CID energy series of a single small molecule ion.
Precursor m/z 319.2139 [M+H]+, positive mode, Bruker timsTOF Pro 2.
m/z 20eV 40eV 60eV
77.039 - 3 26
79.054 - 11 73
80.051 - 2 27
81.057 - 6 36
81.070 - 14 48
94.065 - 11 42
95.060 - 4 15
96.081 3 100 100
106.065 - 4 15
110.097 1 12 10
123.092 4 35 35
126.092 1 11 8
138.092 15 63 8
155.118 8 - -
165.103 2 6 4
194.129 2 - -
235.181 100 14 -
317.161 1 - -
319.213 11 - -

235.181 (C14H23N2O+) is most intense at low collision energy but is overtaken by 96.081 (C6H10N+) at high collision energy.
1. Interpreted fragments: 235.181 C14H23N2O+; 138.092 C8H12NO+; 126.092 C7H12NO+; 123.092 C7H11N2+; 110.097 C7H12N+; 106.065 C7H8N+; 96.081 C6H10N+; 95.060 C5H7N2+
2. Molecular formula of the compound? C17H26N4O2
3. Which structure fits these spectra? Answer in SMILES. Cc1nc(C2(NCc3ncc(C(C)(C)C)o3)CCCCC2)no1
